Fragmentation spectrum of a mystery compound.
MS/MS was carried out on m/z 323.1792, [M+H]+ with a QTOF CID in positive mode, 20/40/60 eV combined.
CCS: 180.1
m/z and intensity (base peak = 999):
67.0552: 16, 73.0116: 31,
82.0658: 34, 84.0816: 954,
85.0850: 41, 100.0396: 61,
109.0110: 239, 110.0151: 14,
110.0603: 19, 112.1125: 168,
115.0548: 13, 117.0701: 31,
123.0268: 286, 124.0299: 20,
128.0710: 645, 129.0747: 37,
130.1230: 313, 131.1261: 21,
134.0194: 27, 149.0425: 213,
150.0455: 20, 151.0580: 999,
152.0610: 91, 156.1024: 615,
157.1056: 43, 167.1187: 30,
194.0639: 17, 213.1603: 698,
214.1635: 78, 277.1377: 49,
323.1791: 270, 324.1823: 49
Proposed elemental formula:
C17H26N2O2S
Candidate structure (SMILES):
CCOC1CCN(C(=O)NCC(C)Sc2ccccc2)CC1
